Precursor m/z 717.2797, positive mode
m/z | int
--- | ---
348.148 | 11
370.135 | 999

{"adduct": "[2M+Na]+", "formula": "C18H19F2N3O2", "instrument": "Bruker timsTOF Pro 2", "collision_energy": "40 eV", "ccs": "258.2"}
